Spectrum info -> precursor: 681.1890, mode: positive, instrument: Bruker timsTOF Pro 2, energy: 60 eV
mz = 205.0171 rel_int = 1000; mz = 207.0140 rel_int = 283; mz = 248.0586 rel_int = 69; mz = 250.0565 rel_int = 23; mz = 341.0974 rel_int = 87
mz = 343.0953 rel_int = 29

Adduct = [2M+H]+
Formula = C15H15ClF2N4O
Fragments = 248.0586 C12H11ClN3O+
Name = 1-[1-(2-chlorophenyl)-1H-pyrazole-3-carbonyl]-2-(difluoromethyl)piperazine
Smiles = O=C(c1ccn(-c2ccccc2Cl)n1)N1CCNCC1C(F)F
